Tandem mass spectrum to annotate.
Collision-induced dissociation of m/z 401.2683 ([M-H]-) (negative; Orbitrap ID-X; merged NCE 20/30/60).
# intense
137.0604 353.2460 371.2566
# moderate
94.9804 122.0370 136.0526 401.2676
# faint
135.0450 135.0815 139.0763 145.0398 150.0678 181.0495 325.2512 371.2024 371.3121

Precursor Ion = C25H37O4-
Fragments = 371.2566 C24H35O3-, 353.2460 C24H33O2-
Neutral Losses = CH2O (formaldehyde) to 371.2566
Formula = C25H38O4
Rdbe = 7
Class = Organooxygen compounds / Alcohols and polyols
Groups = ketone, alcohol
Name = Terpestacin
Smiles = CC1=CCC2(C)C(=O)C(O)=C(C(C)CO)C2CC=C(C)C(O)CCC(C)=CCC1
